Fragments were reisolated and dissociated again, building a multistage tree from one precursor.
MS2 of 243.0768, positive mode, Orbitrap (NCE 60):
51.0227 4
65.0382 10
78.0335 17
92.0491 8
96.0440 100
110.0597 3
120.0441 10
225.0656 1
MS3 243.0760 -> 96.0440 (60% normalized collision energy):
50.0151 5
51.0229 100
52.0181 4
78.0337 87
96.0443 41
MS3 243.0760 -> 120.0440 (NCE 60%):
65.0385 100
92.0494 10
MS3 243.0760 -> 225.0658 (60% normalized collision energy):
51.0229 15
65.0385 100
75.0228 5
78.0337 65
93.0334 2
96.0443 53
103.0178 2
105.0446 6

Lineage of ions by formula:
C13H11N2O3+ -(C6H5NO2)-> C7H6NO+
C13H11N2O3+ -(H2O)-> C13H9N2O2+
Adduct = [M+H]+
Formula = C13H10N2O3
Name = 4-(pyridine-2-amido)benzoic acid
Smiles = c1(NC(=O)c2ccccn2)ccc(C(=O)O)cc1
